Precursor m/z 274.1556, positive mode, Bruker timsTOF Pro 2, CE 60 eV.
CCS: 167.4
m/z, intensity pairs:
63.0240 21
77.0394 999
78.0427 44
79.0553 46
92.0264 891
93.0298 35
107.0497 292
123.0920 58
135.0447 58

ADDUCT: [M+H]+
FORMULA: C15H19N3O2
GROUPS: amide, methoxy, benzene ring, pyrazole
SMILES: COc1cccc(C(=O)NCCc2cc(C)n(C)n2)c1
NAME: N-[2-(1,5-dimethyl-1H-pyrazol-3-yl)ethyl]-3-methoxybenzamide
